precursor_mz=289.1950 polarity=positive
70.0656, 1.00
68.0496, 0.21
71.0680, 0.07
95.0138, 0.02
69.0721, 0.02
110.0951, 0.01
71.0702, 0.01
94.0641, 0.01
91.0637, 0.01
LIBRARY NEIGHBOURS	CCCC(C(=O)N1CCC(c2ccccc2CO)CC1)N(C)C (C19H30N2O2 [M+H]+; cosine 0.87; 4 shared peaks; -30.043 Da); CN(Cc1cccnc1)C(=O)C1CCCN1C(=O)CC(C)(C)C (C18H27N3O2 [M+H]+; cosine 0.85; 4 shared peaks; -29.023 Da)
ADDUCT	[M+H]+
CANDIDATE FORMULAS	C14H25F5 (+0.3 ppm), C14H28N2O2S (+2.0 ppm), C9H23F3N6O (-2.8 ppm), C19H25FO (-4.2 ppm), C14H25FN2O3 (+9.7 ppm); 10 CHNOPSFCl formulas within 10 ppm
FORMULA	C14H28N2O2S
SMILES	C=CCC(C)C(C)N1CCC(S(=O)(=O)NC(C)C)C1
INSTRUMENT	Bruker timsTOF Pro 2
COLLISION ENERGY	60 eV
CCS	167.6
